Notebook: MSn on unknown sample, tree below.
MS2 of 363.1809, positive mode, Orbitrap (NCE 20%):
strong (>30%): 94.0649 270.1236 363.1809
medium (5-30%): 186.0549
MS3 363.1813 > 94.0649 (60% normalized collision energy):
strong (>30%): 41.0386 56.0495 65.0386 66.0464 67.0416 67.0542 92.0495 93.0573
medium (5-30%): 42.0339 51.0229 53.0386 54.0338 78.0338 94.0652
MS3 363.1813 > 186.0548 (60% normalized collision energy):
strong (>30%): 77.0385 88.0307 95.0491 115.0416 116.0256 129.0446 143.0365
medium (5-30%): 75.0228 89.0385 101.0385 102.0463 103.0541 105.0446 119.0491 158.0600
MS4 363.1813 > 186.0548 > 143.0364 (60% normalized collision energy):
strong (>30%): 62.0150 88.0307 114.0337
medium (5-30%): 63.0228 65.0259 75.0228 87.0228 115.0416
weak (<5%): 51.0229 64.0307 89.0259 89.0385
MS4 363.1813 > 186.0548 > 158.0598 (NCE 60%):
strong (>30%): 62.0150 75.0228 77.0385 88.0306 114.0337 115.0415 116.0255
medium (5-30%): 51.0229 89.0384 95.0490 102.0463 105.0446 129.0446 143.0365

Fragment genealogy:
C21H23N4O2+ -(C15H15N3O2)-> C6H8N+
C21H23N4O2+ -(C10H15N3)-> C11H8NO2+ -(C2H3O)-> C9H5NO+
C21H23N4O2+ -(C10H15N3)-> C11H8NO2+ -(CO)-> C10H8NO+
1. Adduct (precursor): [M+H]+
2. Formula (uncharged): C21H22N4O2
3. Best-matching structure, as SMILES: COc1ccc2nccc(C(=O)N3CCN(Cc4cccnc4)CC3)c2c1
